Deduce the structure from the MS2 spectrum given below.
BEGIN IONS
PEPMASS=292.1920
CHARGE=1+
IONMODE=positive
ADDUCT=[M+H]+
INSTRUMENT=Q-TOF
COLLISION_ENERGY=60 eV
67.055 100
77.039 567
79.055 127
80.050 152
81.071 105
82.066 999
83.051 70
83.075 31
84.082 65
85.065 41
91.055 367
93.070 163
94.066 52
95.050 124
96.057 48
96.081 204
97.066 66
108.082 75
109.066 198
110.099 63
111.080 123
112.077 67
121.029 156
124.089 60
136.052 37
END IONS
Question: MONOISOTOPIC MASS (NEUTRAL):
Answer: 291.1834
Question: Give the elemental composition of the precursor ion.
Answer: C17H26NO3+
Question: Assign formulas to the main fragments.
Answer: 109.066 C7H9O+; 96.081 C6H10N+; 91.055 C7H7+; 82.066 C5H8N+; 77.039 C6H5+
Question: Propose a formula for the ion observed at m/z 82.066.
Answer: C5H8N+
Question: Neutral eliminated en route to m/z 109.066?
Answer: C10H17NO2
Question: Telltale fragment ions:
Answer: 77.039 = phenyl
Question: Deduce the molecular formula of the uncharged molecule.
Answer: C17H25NO3
Question: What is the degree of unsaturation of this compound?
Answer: 6
Question: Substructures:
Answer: methoxy; tertiary amine; benzene ring; pyrrolidine
Question: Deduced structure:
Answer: COc1ccccc1OCCN1CCC2(CCCOC2)C1
